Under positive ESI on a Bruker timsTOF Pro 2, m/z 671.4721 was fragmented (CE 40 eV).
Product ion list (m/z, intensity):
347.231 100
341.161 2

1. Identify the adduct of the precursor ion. [2M+Na]+
2. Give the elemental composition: C18H32N2O3
